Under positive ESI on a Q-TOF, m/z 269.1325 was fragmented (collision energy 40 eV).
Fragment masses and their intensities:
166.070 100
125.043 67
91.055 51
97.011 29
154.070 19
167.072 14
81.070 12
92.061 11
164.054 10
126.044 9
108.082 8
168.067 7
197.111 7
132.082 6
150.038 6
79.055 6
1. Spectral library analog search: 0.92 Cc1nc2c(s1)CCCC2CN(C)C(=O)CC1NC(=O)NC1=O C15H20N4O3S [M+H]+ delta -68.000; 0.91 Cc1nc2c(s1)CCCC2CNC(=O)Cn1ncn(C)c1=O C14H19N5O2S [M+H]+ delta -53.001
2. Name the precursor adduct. [M+H]+
3. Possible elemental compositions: C13H20N2O2S (+2.5 ppm), C18H17FO (-4.2 ppm), C10H18F2N2O4 (+6.6 ppm); 18 CHNOPSFCl formulas within 10 ppm
4. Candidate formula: C13H20N2O2S
5. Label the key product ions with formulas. 166.070 C9H12NS+, 154.070 C8H12NS+, 125.043 C7H9S+, 97.011 C5H5S+, 81.070 C6H9+
6. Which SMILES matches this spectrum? COCC(=O)N(C)CC1CCCc2sc(C)nc21
7. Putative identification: 2-methoxy-N-methyl-N-[(2-methyl-4,5,6,7-tetrahydro-1,3-benzothiazol-4-yl)methyl]acetamide
